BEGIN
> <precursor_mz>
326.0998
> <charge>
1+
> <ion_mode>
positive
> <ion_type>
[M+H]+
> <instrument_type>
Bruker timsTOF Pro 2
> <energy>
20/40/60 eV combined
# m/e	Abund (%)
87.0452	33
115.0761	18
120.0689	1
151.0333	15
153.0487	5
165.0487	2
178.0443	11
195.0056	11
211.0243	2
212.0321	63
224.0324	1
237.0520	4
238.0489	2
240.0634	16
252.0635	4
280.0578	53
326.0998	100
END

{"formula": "C14H19N3O2S2", "groups": "ester, aniline nitrogen, thioether, thiophene, pyrimidine", "smiles": "C(=O)(CCCSc1nc(N)c2c(C)c(C)sc2n1)OCC"}
